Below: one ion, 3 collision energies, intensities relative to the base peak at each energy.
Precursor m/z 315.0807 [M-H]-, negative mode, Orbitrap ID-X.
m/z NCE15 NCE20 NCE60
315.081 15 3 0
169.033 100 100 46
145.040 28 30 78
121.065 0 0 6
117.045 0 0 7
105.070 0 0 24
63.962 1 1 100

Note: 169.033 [C8H9O2S-] is the top peak at low CE, replaced by 63.962 [O2S-] once the energy is high.
Peak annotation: 169.033 C8H9O2S-; 145.040 C8H5N2O-; 105.070 C8H9-; 63.962 O2S-. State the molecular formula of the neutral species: C16H16N2O3S. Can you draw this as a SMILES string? Cc1ccc(S(=O)(=O)N2CC(=O)Nc3ccccc32)cc1C.
